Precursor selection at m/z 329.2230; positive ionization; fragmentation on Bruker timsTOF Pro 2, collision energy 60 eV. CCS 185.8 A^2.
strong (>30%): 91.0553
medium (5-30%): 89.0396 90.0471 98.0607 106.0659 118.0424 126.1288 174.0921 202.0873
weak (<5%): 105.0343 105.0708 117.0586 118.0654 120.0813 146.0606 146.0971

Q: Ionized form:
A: [M+H]+
Q: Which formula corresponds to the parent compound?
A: C20H28N2O2
Q: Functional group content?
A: amide, lactam, benzene ring, piperidine
Q: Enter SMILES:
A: CCC1CCC(C)N(C(=O)c2ccc(CN3CCCC3=O)cc2)C1
